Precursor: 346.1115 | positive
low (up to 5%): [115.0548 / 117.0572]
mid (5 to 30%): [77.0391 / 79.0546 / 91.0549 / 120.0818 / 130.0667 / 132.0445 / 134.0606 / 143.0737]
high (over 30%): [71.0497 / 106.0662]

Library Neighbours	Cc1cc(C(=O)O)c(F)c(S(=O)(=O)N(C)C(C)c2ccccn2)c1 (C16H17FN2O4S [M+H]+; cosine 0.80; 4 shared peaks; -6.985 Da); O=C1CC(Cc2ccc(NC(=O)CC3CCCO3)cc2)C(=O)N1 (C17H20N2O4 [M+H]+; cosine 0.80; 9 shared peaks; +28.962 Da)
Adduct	[M+H]+
Formula	C18H19NO4S
Fragments	143.0737 C10H9N+, 134.0606 C8H8NO+, 132.0445 C8H6NO+, 106.0662 C7H8N+, 91.0549 C7H7+, 79.0546 C6H7+, 77.0391 C6H5+, 71.0497 C4H7O+
Smiles	c1ccccc1S(=O)(=O)Cc1ccccc1NC(=O)C1CCCO1
Name	N-{2-[(benzenesulfonyl)methyl]phenyl}oxolane-2-carboxamide
Instrument	Bruker timsTOF Pro 2
Collision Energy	60 eV
Ccs	175.0
